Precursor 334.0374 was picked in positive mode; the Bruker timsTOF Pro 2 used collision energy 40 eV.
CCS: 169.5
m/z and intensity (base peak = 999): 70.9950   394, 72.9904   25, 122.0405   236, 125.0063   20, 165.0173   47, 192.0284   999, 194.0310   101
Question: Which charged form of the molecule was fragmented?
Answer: [M+H]+
Question: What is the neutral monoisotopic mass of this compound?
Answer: 333.0293
Question: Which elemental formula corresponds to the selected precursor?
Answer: C16H13FNO2S2+
Question: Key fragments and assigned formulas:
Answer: 192.0284 C10H7FNS+
Question: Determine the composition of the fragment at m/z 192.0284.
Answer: C10H7FNS+
Question: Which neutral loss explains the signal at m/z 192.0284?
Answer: C6H6O2S
Question: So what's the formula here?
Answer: C16H12FNO2S2
Question: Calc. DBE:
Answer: 11
Question: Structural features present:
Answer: benzene ring, thiazole, aryl fluoride
Question: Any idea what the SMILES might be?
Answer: O=S(=O)(Cc1csc(-c2ccccc2F)n1)c1ccccc1
Question: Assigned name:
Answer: 4-[(benzenesulfonyl)methyl]-2-(2-fluorophenyl)-1,3-thiazole
